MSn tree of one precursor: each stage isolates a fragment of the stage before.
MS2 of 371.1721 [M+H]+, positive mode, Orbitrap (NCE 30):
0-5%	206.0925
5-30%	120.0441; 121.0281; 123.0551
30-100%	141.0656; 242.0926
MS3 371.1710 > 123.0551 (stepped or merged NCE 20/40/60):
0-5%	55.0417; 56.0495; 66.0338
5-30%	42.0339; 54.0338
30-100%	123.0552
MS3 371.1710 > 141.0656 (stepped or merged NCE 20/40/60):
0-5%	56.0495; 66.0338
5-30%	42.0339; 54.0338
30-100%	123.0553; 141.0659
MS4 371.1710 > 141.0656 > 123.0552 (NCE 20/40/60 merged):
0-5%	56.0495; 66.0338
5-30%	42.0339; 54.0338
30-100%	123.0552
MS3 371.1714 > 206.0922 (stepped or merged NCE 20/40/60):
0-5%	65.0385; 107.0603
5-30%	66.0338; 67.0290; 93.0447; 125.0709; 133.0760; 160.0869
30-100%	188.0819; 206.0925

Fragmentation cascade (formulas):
C19H23N4O4+ -(C13H16N2O3)-> C6H7N2O+
Question: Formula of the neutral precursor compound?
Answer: C19H22N4O4
Question: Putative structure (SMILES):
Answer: Cc1cc(C(=O)Nc2ccc(C(=O)N3CCC(C(=O)O)CC3)cc2)nn1C
